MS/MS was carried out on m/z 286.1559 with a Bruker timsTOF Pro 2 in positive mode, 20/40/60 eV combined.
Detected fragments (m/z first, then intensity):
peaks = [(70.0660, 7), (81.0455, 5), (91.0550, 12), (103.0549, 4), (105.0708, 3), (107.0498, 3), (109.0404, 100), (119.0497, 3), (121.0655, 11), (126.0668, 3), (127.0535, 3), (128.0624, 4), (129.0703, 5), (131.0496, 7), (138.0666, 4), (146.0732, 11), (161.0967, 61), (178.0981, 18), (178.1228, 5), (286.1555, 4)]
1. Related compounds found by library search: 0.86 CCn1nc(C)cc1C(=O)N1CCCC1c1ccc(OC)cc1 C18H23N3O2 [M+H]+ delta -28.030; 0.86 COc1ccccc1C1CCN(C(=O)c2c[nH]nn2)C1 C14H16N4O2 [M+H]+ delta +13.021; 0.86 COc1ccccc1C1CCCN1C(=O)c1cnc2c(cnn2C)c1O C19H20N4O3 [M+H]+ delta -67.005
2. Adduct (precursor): [M+H]+
3. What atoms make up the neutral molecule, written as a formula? C16H19N3O2
4. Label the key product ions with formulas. 178.0981 C9H12N3O+, 161.0967 C11H13O+, 109.0404 C5H5N2O+
5. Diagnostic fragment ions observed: 91.0550 = benzyl/tropylium; 70.0660 = pyrrolinium (proline/pyrrolidine immonium)
6. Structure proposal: COc1ccc(C2CCCN2C(=O)c2nc[nH]c2C)cc1
